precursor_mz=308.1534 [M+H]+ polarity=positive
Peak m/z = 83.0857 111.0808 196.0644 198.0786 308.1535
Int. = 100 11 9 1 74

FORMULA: C16H22ClN3O
GROUPS: amide; pyridine; piperazine; aryl chloride
SMILES: CCC1(C(=O)N2CCN(c3ccc(Cl)cn3)CC2)CCC1
INSTRUMENT: Bruker timsTOF Pro 2
COLLISION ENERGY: 20 eV
CCS: 171.4
